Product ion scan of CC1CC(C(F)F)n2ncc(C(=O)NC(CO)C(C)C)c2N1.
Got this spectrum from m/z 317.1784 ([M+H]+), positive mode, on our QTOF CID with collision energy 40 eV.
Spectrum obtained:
       m/z      Abund
=====================
  214.0797        100
  136.0511         61
  135.0673         17
  221.1409         16
  317.1800          5
  188.1004          5
  104.1075          4
  172.0327          4
